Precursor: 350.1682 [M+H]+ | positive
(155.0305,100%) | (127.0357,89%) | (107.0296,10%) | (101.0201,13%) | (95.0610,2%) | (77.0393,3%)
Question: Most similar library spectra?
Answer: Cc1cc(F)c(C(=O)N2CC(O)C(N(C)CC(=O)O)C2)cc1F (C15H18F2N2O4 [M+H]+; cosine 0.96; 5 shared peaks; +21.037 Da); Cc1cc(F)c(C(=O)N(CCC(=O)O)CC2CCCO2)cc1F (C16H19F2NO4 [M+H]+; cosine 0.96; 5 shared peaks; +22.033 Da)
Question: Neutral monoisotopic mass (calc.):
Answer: 349.1602
Question: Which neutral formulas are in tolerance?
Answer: C13H27N5O2S2 (+0.9 ppm), C18H21F2N3O2 (+2.1 ppm), C17H29ClFNOS (-9.5 ppm); 52 CHNOPSFCl formulas within 10 ppm
Question: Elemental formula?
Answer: C18H21F2N3O2
Question: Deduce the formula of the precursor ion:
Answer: C18H22F2N3O2+
Question: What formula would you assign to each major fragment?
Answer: 155.0305 C8H5F2O+; 127.0357 C7H5F2+; 107.0296 C7H4F+
Question: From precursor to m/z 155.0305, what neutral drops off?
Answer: C10H17N3O
Question: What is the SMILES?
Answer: COCC1CN(C(=O)c2cc(C)c(F)cc2F)CC1c1cnn(C)c1
Question: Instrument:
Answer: Bruker timsTOF Pro 2
Question: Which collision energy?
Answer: 60 eV
Question: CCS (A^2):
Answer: 183.6
